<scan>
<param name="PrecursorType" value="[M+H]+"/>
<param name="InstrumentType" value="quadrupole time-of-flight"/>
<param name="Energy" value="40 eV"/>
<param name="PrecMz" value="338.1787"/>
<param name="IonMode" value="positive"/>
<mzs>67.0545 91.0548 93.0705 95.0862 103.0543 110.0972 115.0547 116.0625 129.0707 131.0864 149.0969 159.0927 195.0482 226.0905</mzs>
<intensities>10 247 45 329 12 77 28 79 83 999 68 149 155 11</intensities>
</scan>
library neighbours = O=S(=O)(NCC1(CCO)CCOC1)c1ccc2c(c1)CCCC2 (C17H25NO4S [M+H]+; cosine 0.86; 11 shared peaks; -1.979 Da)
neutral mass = 337.1712
formula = C18H27NO3S
smiles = C1CCCc2ccc(S(=O)(=O)NCC3(CCOC)CCC3)cc21
